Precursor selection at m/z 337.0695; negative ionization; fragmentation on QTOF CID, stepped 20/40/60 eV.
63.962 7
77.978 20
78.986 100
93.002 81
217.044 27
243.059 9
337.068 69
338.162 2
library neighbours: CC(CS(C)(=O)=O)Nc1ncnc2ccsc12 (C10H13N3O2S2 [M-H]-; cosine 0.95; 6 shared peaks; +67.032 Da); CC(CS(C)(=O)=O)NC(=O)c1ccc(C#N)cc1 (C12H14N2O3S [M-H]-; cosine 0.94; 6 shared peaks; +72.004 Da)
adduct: [M-H]-
formula: C15H18N2O3S2
precursor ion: C15H17N2O3S2-
fragments: 243.059 C13H11N2OS-, 217.044 C11H9N2OS-, 93.002 C2H5O2S-, 78.986 CH3O2S-, 77.978 CH2O2S-
smiles: Cc1nc(-c2cccc(C(=O)NC(C)CS(C)(=O)=O)c2)cs1
name: N-(1-methanesulfonylpropan-2-yl)-3-(2-methyl-1,3-thiazol-4-yl)benzamide
